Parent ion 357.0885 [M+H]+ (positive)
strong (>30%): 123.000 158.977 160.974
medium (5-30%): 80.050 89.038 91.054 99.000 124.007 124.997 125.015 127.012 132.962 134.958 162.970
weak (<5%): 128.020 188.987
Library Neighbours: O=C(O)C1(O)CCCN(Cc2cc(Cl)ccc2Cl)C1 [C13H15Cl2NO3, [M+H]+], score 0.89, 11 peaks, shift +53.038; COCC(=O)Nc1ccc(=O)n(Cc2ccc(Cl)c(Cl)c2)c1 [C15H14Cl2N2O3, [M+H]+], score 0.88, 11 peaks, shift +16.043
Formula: C15H18Cl2N4O2
Smiles: COc1c(Cl)cc(Cl)cc1CN1CC(OC)C(c2c[nH]nn2)C1
Name: 4-[(3S,4S)-1-[(3,5-dichloro-2-methoxyphenyl)methyl]-4-methoxypyrrolidin-3-yl]-1H-1,2,3-triazole
Instrument: Bruker timsTOF Pro 2
Collision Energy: 60 eV
Ccs: 179.2
